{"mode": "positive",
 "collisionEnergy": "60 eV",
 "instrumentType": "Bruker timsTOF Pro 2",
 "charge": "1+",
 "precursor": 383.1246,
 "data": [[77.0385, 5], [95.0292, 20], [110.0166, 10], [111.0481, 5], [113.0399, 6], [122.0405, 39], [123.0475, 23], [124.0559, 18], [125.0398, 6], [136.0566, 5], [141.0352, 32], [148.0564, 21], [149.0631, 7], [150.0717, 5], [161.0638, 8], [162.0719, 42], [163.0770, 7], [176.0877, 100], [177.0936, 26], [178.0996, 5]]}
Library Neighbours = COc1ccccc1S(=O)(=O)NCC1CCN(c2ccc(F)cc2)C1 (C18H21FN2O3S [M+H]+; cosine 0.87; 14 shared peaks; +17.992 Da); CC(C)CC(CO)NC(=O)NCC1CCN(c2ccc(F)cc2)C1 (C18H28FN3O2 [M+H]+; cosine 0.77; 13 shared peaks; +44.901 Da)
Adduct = [M+H]+
Neutral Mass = 382.1163
Formula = C18H20F2N2O3S
Diagnostic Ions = 77.0385 = phenyl
Rdbe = 9
Smiles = N(CC1CCN(c2ccc(F)cc2)C1)S(=O)(=O)c1ccc(OC)cc1F
